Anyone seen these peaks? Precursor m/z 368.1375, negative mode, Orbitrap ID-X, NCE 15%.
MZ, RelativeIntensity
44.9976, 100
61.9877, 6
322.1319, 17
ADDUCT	[M+HCOO]-
NEUTRAL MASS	323.1394
FORMULA	C14H18FN5O3
FRAGMENTS	322.1319 C14H17FN5O3-
RDBE	8
SMILES	O=C(NC1CCOCC1)N1CCN(c2ncc(F)cn2)C(=O)C1
